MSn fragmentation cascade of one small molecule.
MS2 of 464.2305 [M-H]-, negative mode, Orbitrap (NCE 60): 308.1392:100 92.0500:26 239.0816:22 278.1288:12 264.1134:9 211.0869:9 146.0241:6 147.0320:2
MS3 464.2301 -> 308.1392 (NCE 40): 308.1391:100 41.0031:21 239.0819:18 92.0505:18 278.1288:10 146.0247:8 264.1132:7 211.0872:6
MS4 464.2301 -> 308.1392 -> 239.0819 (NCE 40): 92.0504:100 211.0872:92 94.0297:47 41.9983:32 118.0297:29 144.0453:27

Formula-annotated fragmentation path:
C25H30N5O4- -(C7H12N2O2)-> C18H18N3O2- -(C4H7N)-> C14H11N2O2-
FORMULA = C25H31N5O4
SMILES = O=C(NCCN1CCOCC1)Nc1ccc(C(=O)C=Cc2cccc(N3CCOCC3)n2)cc1
